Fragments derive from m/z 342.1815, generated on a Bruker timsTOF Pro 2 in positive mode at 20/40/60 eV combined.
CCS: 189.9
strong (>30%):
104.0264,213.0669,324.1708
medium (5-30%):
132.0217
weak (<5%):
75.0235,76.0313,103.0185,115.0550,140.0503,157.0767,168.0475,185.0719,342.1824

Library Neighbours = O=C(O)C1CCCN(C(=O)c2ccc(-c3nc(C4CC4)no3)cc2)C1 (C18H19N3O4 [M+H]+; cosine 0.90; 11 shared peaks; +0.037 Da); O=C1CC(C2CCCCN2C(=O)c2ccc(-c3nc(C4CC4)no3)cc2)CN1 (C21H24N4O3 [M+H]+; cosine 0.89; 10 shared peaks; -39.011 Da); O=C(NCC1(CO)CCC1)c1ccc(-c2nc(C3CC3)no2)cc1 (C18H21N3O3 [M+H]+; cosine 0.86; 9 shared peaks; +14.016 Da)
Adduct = [M+H]+
Neutral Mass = 341.1739
Candidate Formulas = C19H23N3O3 (+0.8 ppm), C17H25F2N3S (+1.5 ppm), C12H28FN5OS2 (+6.7 ppm); 42 CHNOPSFCl formulas within 10 ppm
Formula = C19H23N3O3
Precursor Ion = C19H24N3O3+
Fragments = 324.1708 C19H22N3O2+, 213.0669 C12H9N2O2+, 140.0503 C10H6N+, 103.0185 C7H3O+
Smiles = CC(C)(O)C1CCCN1C(=O)c1ccc(-c2nc(C3CC3)no2)cc1
Name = 2-{1-[4-(3-cyclopropyl-1,2,4-oxadiazol-5-yl)benzoyl]pyrrolidin-2-yl}propan-2-ol
